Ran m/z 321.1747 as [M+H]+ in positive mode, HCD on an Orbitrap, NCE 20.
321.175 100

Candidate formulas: C16H24N4OS (+1.1 ppm), C15H26ClFN2O2 (+2.3 ppm), C14H26FN2O3P (+2.9 ppm), C13H22F6N2 (-4.0 ppm); 13 CHNOPSFCl formulas within 5 ppm
Which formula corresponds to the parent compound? C16H24N4OS
Moieties: amide; thioether; piperidine; pyrimidine
Give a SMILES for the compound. Cc1cc(N2CCCC(C(=O)N3CCSCC3)C2)nc(C)n1
